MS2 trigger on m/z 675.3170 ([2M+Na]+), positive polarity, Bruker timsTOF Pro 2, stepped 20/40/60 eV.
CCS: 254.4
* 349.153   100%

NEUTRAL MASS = 326.1630
FORMULA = C19H22N2O3
PRECURSOR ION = C38H44N4NaO6+
FRAGMENTS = 349.153 C19H22N2NaO3+
